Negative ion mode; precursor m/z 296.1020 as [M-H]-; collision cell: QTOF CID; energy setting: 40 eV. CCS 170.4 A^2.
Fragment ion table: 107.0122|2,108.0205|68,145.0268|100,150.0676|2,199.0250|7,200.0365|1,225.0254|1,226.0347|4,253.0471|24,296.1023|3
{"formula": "C14H14F3N3O", "groups": "amide; benzene ring; pyrazole; trifluoromethyl", "name": "N-[1-(propan-2-yl)-1H-pyrazol-4-yl]-3-(trifluoromethyl)benzamide", "smiles": "CC(C)n1cc(NC(=O)c2cccc(C(F)(F)F)c2)cn1"}
